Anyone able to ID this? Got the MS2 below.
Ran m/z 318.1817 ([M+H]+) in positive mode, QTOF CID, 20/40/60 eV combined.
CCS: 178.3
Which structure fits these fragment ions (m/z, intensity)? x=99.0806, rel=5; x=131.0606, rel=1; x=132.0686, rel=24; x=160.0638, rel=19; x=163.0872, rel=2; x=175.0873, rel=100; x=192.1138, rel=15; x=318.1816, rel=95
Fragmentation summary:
192.1138 C10H14N3O+; 175.0873 C10H11N2O+; 160.0638 C9H8N2O+; 132.0686 C8H8N2+; 99.0806 C6H11O+
Formula:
C17H23N3O3
From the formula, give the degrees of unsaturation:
8
Annotation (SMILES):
COc1ccc2c(c1)nc(CNC(=O)C1CCCOC1C)n2C
